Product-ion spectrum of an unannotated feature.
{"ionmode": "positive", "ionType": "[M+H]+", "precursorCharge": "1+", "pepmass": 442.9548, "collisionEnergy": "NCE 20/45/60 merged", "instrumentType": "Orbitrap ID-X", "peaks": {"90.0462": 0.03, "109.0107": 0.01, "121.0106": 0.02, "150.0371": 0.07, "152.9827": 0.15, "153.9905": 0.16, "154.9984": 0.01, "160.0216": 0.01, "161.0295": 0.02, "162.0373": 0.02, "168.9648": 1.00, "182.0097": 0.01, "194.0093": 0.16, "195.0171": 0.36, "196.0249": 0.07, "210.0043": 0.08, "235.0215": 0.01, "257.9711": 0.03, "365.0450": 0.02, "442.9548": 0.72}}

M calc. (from [M+H]+): 442.9548 - 1.0073 = 441.9475 Da
The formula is C16H15BrN2O2S3 (-0.9 ppm, RDBE 10).
What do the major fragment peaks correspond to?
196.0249 C9H10NS2+, loss of C7H6BrNO2S
195.0171 C9H9NS2+, loss of C7H7BrNO2S
194.0093 C9H8NS2+, loss of C7H8BrNO2S
168.9648 C7H6Br+, loss of C9H10N2O2S3
90.0462 C7H6+, loss of C9H10BrN2O2S3
Which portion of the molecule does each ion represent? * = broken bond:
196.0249 *c1cc(-c2csc(C)n2)sc1C
195.0171 *c1cc(-c2csc(C)n2)sc1C
194.0093 *c1cc(-c2csc(C)n2)sc1C
168.9648 *Cc1ccc(Br)cc1
Verdict: Cc1nc(-c2cc(S(=O)(=O)NCc3ccc(Br)cc3)c(C)s2)cs1 (formula C16H15BrN2O2S3).
